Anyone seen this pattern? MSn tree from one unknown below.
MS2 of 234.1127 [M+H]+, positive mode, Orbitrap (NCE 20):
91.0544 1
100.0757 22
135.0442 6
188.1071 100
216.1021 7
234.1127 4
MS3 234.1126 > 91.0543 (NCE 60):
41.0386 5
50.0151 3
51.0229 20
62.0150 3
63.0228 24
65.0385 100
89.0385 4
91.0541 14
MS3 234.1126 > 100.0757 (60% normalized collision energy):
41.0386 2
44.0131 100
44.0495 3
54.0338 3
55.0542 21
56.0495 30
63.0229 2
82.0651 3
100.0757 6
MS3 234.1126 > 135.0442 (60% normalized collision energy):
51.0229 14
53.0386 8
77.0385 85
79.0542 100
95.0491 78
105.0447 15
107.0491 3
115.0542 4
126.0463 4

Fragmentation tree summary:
C13H16NO3+ -(C6H9NO3)-> C7H7+
C13H16NO3+ -(C8H6O2)-> C5H10NO+
C13H16NO3+ -(C5H9NO)-> C8H7O2+
formula: C13H15NO3
smiles: C(C(=O)O)(c1ccccc1)N1CCCCC1=O
name: 2-(2-oxopiperidin-1-yl)-2-phenylacetic acid
